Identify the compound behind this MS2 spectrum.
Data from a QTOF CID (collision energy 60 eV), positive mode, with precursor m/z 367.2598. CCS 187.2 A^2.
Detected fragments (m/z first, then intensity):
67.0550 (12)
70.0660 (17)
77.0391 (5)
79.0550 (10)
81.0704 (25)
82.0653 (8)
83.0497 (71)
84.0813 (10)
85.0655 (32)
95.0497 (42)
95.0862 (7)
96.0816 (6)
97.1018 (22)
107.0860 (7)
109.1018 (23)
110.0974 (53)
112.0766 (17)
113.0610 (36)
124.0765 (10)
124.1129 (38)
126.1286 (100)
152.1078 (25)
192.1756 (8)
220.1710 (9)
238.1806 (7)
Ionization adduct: [M+H]+
Empirical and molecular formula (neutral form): C20H34N2O4
Give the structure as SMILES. C1(C)CC(C(=O)NC(C)(C)C2CCN(C(=O)C3COC(C)C3)CC2)CO1
